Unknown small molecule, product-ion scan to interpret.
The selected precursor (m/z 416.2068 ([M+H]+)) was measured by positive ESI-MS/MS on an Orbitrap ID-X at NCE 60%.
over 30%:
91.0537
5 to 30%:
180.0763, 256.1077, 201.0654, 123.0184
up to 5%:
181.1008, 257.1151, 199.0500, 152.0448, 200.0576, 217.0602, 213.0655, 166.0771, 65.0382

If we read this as [M+H]+, the neutral should be 416.2068 - 1.0073 = 415.1995 Da.
Entry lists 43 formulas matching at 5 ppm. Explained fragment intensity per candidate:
C21H29ClF3N3 -1.7 ppm, 81%
C17H30N5O5P +2.6 ppm, 81%
C24H25N5O2 -3.1 ppm, 98%
C15H27FN9O2P -3.4 ppm, 98%
C16H27ClFN9O -3.8 ppm, 92%
Tie-break: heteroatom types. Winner C24H25N5O2 (-3.1 ppm, RDBE 15); runner-up C15H27FN9O2P needs more element kinds.
MS2 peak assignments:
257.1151 C14H15N3O2+, loss of C10H11N2
256.1077 C14H14N3O2+, loss of C10H12N2
201.0654 C11H9N2O2+, loss of C13H17N3
199.0500 C11H7N2O2+, loss of C13H19N3
91.0537 C7H7+, loss of C17H19N5O2; benzyl/tropylium
The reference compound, O=C(NCCCn1ccnc1)c1cn(Cc2ccccc2)nc1OCc1ccccc1, has the formula C24H25N5O2.
